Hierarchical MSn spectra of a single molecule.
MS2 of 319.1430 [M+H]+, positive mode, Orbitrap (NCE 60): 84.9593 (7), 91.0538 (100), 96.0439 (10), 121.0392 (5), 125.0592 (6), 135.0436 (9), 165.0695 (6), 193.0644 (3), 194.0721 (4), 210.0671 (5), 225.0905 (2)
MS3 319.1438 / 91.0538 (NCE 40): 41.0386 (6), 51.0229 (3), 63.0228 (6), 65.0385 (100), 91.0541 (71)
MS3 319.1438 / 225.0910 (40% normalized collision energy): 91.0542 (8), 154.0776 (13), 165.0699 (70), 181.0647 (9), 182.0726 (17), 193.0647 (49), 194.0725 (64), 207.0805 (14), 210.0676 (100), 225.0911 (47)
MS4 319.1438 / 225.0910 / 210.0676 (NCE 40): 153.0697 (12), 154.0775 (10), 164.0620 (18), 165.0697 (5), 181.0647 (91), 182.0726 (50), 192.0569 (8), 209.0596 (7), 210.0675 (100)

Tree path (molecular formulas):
C20H19N2O2+, minus C13H12N2O2 gives C7H7+
C20H19N2O2+, minus C5H6N2 gives C15H13O2+, minus CH3 gives C14H10O2+
Q: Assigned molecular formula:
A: C20H18N2O2
Q: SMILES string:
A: COc1cccc(C(=O)N(Cc2ccccc2)c2ccccn2)c1
Q: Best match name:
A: N-benzyl-3-methoxy-N-(2-pyridinyl)benzamide
